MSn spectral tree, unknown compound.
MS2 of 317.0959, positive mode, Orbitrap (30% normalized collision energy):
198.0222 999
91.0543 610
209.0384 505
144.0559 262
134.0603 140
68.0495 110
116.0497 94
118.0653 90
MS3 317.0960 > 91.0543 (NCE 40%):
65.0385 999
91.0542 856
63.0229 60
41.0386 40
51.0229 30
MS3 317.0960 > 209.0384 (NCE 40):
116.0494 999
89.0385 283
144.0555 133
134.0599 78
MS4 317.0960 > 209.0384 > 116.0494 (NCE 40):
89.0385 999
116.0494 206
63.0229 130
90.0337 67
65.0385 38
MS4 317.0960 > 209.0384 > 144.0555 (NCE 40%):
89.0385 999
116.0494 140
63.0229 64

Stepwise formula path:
C16H17N2O3S+ -(C9H10N2O3S)-> C7H7+
C16H17N2O3S+ -(C7H8O)-> C9H9N2O2S+ -(CH3NO2S)-> C8H6N+
{"adduct": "[M+H]+", "formula": "C16H16N2O3S", "smiles": "Cc1cccc(S(=O)(=O)N2CC3C4C=CC(O4)C3C2)c1C#N"}
